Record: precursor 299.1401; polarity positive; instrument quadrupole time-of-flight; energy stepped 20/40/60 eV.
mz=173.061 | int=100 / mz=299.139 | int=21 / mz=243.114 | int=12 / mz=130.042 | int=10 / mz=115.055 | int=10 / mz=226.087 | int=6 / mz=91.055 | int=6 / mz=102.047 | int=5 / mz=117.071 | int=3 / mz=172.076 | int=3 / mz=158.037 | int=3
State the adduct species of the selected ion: [M+H]+
From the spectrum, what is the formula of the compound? C17H18N2O3
Annotated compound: 5-ethyl-N-[(2-ethyl-1,3-oxazol-5-yl)methyl]-1-benzofuran-3-carboxamide
What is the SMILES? CCc1ccc2occ(C(=O)NCc3cnc(CC)o3)c2c1
